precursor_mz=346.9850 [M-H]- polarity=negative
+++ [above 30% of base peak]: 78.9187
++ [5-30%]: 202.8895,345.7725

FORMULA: C12H11BrF2N2O3
GROUPS: amide; benzene ring; aryl bromide
SMILES: NC(=O)C1(NC(=O)c2ccc(Br)cc2OC(F)F)CC1
INSTRUMENT: Bruker timsTOF Pro 2
COLLISION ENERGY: 60 eV
CCS: 171.5
